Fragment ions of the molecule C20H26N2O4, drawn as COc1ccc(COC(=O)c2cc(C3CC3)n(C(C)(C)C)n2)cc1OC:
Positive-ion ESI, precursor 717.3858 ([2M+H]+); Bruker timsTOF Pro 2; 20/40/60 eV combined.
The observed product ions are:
{133.0648|0.06 151.0759|1.00 325.1200|0.56}
